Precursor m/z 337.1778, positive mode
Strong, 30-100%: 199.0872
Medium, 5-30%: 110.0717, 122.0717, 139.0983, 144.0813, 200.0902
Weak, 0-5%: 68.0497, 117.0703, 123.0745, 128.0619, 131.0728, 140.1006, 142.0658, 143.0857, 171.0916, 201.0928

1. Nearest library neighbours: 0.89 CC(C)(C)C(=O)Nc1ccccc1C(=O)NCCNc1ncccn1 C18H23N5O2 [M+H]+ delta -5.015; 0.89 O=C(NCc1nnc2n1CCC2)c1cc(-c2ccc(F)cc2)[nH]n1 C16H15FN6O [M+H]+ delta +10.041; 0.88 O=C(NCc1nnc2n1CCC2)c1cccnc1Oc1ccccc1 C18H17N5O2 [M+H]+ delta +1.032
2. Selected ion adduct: [M+H]+
3. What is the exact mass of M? 336.1699
4. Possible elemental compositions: C16H29ClO5 (+0.5 ppm), C10H22ClFN10 (+1.1 ppm), C18H20N6O (+2.0 ppm), C14H28N2O5S (-4.1 ppm); 41 CHNOPSFCl formulas within 10 ppm
5. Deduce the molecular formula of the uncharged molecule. C18H20N6O
6. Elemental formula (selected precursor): C18H21N6O+
7. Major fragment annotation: 199.0872 C12H11N2O+, 139.0983 C6H11N4+, 122.0717 C6H8N3+, 110.0717 C5H8N3+
8. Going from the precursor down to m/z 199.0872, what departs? C6H10N4
9. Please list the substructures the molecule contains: amide, benzene ring, pyrazole
10. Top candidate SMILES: Cc1ccc(-c2cc(C(=O)NCc3nncn3C3CC3)n[nH]2)c(C)c1
11. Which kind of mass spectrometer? Bruker timsTOF Pro 2
12. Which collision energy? 40 eV
13. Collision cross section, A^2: 191.7
